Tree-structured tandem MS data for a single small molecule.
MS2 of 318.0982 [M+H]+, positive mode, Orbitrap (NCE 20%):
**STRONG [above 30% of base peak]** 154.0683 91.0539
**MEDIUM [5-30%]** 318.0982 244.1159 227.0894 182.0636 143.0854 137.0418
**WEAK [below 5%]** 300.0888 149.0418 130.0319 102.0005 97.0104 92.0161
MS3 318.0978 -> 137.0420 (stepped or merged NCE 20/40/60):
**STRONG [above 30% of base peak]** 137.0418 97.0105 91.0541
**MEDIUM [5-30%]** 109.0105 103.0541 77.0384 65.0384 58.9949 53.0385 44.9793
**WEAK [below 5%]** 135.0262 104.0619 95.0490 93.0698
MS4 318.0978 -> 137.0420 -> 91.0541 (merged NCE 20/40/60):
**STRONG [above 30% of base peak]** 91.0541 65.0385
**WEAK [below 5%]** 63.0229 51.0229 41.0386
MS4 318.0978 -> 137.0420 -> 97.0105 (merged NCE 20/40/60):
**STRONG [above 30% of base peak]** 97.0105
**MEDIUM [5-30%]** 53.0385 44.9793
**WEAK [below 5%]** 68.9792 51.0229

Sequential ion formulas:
C17H20NOS2+ -(C9H11NOS)-> C8H9S+ -(CH2S)-> C7H7+
C17H20NOS2+ -(C9H11NOS)-> C8H9S+ -(C3H4)-> C5H5S+
- Suggest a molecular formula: C17H19NOS2
- SMILES: O=C(CSCc1ccccc1)NCC1(c2ccsc2)CC1
